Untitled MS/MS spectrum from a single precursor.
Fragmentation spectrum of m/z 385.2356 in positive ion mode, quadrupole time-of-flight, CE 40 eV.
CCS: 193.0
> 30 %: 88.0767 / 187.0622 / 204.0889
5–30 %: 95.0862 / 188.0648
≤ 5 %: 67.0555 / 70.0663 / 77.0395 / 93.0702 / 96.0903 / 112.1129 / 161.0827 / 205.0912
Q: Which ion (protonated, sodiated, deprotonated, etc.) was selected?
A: [M+H]+
Q: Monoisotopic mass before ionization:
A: 384.2274
Q: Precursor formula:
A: C20H29N6O2+
Q: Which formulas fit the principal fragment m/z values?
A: 204.0889 C9H10N5O+; 187.0622 C9H7N4O+; 112.1129 C7H14N+; 95.0862 C7H11+; 88.0767 C4H10NO+
Q: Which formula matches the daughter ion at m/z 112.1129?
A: C7H14N+
Q: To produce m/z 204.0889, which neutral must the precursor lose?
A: C11H19NO
Q: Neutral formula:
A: C20H28N6O2
Q: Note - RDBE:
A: 10
Q: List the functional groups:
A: tertiary amine; urea; benzene ring; morpholine
Q: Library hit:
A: 1-{[1-(morpholin-4-yl)cyclohexyl]methyl}-3-(2-phenyl-2H-1,2,3-triazol-4-yl)urea
Q: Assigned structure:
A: O=C(NCC1(N2CCOCC2)CCCCC1)Nc1cnn(-c2ccccc2)n1
